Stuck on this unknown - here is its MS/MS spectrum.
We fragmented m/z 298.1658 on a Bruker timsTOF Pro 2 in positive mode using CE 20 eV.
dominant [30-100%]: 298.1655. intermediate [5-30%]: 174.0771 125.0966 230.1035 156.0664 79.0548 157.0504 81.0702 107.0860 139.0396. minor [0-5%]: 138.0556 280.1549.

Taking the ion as [M+H]+, the neutral mass is 298.1658 - 1.0073 = 297.1585 Da.
With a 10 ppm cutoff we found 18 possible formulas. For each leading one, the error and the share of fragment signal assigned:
C8H23N7O3S +0.7 ppm, 68%
C15H23NO5 +3.0 ppm, 100%
C13H25F2NO2S +3.8 ppm, 85%
C9H24N5O4P +6.5 ppm, 48%
C8H20FN7O4 +8.2 ppm, 48%
Record: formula C15H23NO5; mass accuracy +3.0 ppm; RDBE 5; chosen by fragment support.
Sub-formulas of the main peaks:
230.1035 C10H16NO5+, loss of isoprene (C5H8)
174.0771 C7H12NO4+, loss of C8H12O
156.0664 C7H10NO3+, loss of C8H14O2
125.0966 C8H13O+, loss of C7H11NO4
79.0548 C6H7+, loss of C9H17NO5
Taken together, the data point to OC1C=C(C(=O)NC2CCOC3(CCC3)C2)CC(O)C1O (C15H23NO5).
